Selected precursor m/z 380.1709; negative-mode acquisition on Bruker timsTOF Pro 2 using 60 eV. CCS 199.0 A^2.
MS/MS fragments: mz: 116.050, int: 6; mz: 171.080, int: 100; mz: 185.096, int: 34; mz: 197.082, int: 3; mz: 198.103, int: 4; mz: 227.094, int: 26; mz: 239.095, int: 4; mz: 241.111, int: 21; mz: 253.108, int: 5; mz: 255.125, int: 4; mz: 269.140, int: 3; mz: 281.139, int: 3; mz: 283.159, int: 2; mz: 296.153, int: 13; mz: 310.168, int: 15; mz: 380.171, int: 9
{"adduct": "[M-H]-", "formula": "C18H22F3N5O", "smiles": "CCc1nc(-c2ccc(C(=O)N3CCCN(CC(F)(F)F)CC3)cc2)n[nH]1"}
